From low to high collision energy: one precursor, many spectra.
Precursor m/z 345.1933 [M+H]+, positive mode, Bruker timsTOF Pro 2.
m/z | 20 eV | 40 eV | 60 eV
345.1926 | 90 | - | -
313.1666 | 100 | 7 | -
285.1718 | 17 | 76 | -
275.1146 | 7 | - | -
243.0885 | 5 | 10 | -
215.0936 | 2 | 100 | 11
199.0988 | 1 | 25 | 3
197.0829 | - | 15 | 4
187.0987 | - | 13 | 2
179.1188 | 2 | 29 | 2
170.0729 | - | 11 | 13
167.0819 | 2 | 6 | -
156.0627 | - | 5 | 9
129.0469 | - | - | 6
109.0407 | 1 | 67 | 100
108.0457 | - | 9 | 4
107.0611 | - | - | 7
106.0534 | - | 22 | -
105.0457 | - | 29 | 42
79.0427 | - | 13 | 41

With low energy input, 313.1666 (C17H21N4O2+) is the prominent product ion; with high energy input, 109.0407 (C5H5N2O+) is.
Assigned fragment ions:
313.1666 C17H21N4O2+, 285.1718 C16H21N4O+, 215.0936 C11H11N4O+, 199.0988 C11H11N4+, 197.0829 C11H9N4+, 187.0987 C10H11N4+, 179.1188 C10H15N2O+, 109.0407 C5H5N2O+
What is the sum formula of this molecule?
C18H24N4O3
Translate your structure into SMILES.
CCC(CC)n1ncc(C(=O)NC(C(=O)OC)c2cccnc2)c1C
Proper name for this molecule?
methyl 2-{[5-methyl-1-(pentan-3-yl)-1H-pyrazol-4-yl]formamido}-2-(pyridin-3-yl)acetate
